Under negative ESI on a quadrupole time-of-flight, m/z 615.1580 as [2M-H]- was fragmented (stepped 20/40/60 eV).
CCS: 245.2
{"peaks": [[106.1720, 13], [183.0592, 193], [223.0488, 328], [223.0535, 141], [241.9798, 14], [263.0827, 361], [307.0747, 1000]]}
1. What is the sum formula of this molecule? C14H16N2O4S
2. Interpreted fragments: 183.0592 C8H11N2OS-
3. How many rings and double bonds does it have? 8
4. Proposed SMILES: CC(C)(C)c1nc(C(=O)NCc2ccc(C(=O)O)o2)cs1
